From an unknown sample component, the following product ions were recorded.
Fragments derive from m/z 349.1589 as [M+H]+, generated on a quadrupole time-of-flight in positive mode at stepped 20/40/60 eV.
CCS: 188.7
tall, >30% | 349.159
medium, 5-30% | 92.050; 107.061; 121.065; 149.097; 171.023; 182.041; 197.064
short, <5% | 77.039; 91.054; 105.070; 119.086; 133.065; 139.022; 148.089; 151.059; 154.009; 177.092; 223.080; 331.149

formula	C18H24N2O3S
smiles	CC(C)(C)c1ccc(OCC)c(S(=O)(=O)NCc2ccccn2)c1
